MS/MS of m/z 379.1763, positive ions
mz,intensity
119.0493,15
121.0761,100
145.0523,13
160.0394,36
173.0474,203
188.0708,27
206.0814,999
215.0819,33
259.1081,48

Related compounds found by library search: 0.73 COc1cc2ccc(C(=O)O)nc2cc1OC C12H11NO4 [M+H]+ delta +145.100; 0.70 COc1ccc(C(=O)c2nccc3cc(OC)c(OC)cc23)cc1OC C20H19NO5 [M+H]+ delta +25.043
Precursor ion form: [M+H]+
Top-ranked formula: C21H22N4O3
Name: 4,6-dimethoxy-2-[4-(pyridin-2-yl)piperazine-1-carbonyl]quinoline
Putative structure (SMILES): N1(c2ccccn2)CCN(C(=O)c2cc(OC)c3cc(OC)ccc3n2)CC1
Instrument: Orbitrap ID-X
Collision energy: NCE 60%
